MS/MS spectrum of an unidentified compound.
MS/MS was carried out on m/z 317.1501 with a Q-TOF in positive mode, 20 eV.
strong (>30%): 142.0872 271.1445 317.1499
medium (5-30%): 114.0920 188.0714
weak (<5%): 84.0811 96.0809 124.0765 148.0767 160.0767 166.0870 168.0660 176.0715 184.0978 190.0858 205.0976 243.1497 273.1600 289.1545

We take [M+H]+, so the intact neutral weighs 317.1501 - 1.0073 = 316.1428 Da.
46 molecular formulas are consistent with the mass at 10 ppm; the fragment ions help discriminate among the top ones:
C10H20N8O2S -0.5 ppm, 98%
C8H22FN6O4P +1.3 ppm, 97%
C17H20N2O4 +1.6 ppm, 100%
C11H21N6O3P +4.9 ppm, 91%
C10H17FN8O3 +6.5 ppm, 100%
Candidate C17H20N2O4 preferred (+1.6 ppm, RDBE 9); candidates such as C10H17FN8O3 achieve the same coverage only with more heteroatom kinds.
Going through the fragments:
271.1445 C16H19N2O2+, loss of formic acid (or H2O + CO) (CH2O2)
188.0714 C11H10NO2+, loss of C6H11NO2
142.0872 C7H12NO2+, loss of C10H9NO2
124.0765 C7H10NO+, loss of C10H11NO3
114.0920 C6H12NO+, loss of C11H9NO3
Fragmentation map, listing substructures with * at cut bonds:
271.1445 *C1(C)CCCN1Cc1cc(-c2ccc(OC)cc2)no1
188.0714 *Cc1cc(-c2ccc(OC)cc2)no1
142.0872 *CN1CCCC1(C)C(=O)O
124.0765 *CN1CCCC1(C)C(*)=O
Solution: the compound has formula C17H20N2O4 and SMILES COc1ccc(-c2cc(CN3CCCC3(C)C(=O)O)on2)cc1.
